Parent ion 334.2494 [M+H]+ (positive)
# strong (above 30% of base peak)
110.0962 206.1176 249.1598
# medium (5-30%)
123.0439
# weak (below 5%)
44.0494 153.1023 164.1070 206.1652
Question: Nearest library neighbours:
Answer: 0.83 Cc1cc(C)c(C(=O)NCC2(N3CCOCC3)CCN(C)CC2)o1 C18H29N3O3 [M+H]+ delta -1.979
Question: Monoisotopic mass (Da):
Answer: 333.2416
Question: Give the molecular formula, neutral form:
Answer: C19H31N3O2
Question: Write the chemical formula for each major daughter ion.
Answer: 249.1598 C14H21N2O2+; 206.1176 C12H16NO2+; 110.0962 C7H12N+
Question: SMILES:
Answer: Cc1cc(C)c(C(=O)NCC2(N3CCCCC3)CCN(C)CC2)o1
Question: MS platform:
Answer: Orbitrap ID-X
Question: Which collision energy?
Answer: NCE 30
